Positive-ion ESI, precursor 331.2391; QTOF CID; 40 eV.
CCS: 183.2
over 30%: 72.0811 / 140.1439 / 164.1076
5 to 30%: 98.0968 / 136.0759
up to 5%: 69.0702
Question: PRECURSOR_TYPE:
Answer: [M+H]+
Question: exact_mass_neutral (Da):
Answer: 330.2307
Question: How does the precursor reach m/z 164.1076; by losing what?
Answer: C10H17NO
Question: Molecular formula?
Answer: C20H30N2O2
Question: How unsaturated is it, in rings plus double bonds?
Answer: 7
Question: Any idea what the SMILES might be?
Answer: C(=O)(CN(C(C)C)C1CCCC1)N1CCCc2cc(OC)ccc21
Question: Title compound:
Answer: 2-[cyclopentyl(propan-2-yl)amino]-1-(6-methoxy-1,2,3,4-tetrahydroquinolin-1-yl)ethan-1-one
